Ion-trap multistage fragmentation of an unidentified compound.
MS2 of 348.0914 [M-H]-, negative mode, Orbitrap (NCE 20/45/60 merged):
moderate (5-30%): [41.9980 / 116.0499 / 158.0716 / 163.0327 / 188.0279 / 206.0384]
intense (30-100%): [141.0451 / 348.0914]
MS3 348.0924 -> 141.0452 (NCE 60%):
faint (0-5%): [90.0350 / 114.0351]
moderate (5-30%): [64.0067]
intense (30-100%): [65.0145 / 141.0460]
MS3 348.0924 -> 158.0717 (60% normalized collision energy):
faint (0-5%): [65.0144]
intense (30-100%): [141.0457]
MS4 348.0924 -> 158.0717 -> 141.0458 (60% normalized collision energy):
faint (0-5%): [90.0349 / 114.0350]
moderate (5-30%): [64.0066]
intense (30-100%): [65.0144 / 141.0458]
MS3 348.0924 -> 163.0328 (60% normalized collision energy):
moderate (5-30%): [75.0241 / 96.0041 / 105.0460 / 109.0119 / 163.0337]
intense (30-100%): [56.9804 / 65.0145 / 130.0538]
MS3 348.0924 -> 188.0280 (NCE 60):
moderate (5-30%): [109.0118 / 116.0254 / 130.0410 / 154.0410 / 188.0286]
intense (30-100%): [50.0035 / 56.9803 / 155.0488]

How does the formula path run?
C18H14N5OS- -(C9H9N3OS)-> C9H5N2-
C18H14N5OS- -(C9H6N2OS)-> C9H8N3- -(H3N)-> C9H5N2-
C18H14N5OS- -(C10H7N3O)-> C8H7N2S-
C18H14N5OS- -(C9H8N2O)-> C9H6N3S-
Elemental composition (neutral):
C18H15N5OS
Best-matching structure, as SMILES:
Cc1ccc(-c2cc(C(=O)NN=Cc3c[nH]c4ccccc34)n[nH]2)s1
